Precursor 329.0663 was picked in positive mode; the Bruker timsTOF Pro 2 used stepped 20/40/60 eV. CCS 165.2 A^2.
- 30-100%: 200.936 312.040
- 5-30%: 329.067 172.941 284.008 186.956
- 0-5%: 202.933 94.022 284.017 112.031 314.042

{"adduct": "[M+H]+", "neutral_mass": "328.0587", "precursor_ion": "C14H19BrFN2O+", "fragments": "312.040 C14H16BrFNO+; 200.936 C7H3BrFO+; 172.941 C6H3BrF+", "neutral_losses": "H3N (ammonia) to 312.040", "formula": "C14H18BrFN2O", "rdbe": "6", "groups": "amide; primary amine; benzene ring; piperidine; aryl fluoride; aryl bromide", "smiles": "NCCC1CCCCN1C(=O)c1cc(F)ccc1Br"}
